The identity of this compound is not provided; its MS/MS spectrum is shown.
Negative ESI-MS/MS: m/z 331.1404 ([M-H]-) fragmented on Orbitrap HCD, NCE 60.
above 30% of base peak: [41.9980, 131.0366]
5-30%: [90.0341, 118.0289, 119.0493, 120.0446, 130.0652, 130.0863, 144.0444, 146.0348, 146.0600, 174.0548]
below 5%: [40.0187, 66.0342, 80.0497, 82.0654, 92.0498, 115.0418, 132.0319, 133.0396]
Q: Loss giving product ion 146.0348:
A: C9H15NO3
Q: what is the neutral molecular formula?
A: C16H20N4O4
Q: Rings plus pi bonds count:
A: 9
Q: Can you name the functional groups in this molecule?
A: carboxylic acid, amide, benzene ring
Q: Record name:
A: EiM07-17605
Q: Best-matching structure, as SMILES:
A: CCC(C)C(NC(=O)C(C)n1nnc2ccccc2c1=O)C(=O)O
